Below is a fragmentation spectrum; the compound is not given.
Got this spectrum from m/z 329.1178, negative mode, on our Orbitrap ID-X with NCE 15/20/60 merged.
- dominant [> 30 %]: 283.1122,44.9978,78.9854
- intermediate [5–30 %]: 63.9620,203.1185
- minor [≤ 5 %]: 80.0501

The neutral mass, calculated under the [M+HCOO]- assumption, is 329.1178 - 44.9982 = 284.1196 Da.
Elemental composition C13H20N2O3S (+0.5 ppm, RDBE 5), picked from 15 formulas within 5 ppm.
The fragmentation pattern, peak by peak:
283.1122 C13H19N2O3S-, loss of formic acid from the adduct (CH2O2)
203.1185 C12H15N2O-, loss of C2H6O4S
80.0501 C5H6N-, loss of C9H15NO5S
78.9854 CH3O2S-, loss of C13H18N2O3
63.9620 O2S-, loss of C14H21N2O3
For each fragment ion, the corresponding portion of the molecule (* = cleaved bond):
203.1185 *C1CCCN(C(=O)c2cc[nH]c2C)CC1
80.0501 *c1cc[nH]c1C
78.9854 *S(C)(=O)=O
Output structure Cc1[nH]ccc1C(=O)N1CCCC(S(C)(=O)=O)CC1, formula C13H20N2O3S.
